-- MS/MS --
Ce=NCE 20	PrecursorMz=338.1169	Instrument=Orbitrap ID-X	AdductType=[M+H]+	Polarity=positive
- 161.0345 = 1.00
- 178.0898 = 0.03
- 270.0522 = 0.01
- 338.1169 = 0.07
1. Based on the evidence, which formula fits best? C15H19N3O4S
2. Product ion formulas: 161.0345 C8H5N2O2+
3. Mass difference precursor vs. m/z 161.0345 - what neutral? C7H15NO2S
4. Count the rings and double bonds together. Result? 8
5. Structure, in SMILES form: CS(=O)(=O)C1CCCN(C(=O)c2ccc3[nH]c(=O)[nH]c3c2)CC1
